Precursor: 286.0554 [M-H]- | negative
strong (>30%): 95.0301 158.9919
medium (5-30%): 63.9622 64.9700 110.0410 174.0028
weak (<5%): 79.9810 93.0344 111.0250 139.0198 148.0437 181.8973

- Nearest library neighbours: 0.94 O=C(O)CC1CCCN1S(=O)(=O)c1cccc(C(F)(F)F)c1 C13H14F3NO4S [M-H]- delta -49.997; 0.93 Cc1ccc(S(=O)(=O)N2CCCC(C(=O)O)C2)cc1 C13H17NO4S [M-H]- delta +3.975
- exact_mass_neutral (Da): 287.0628
- Chemical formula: C12H14FNO4S
- Enter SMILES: O=C(O)C1CCN(S(=O)(=O)c2ccc(F)cc2)CC1
- Instrument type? Orbitrap ID-X
- Collision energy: 60% (normalized)
